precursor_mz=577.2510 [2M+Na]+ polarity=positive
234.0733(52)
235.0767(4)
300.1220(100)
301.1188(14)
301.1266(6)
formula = C15H19NO4
fragments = 234.0733 C10H13NNaO4+
groups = carboxylic acid, imide
smiles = C(=O)(O)C(CC(C)C)N1C(=O)C2C3C=CC(C3)C2C1=O
instrument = Bruker timsTOF Pro 2
collision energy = 20/40/60 eV combined
ccs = 236.7
